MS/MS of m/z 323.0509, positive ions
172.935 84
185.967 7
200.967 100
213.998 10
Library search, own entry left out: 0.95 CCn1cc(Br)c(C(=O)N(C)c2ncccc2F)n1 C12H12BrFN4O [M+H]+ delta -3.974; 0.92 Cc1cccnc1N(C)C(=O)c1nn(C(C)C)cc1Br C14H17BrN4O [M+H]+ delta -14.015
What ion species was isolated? [M+H]+
Q: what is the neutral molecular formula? C13H15BrN4O
Note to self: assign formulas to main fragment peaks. 213.998 C7H9BrN3+, 200.967 C6H6BrN2O+, 185.967 C5H5BrN3+, 172.935 C4H2BrN2O+
Deduced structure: CCn1cc(Br)c(C(=O)N(C)c2cccc(C)n2)n1
Instrument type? Bruker timsTOF Pro 2
Collision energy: 40 eV
CCS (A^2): 165.0
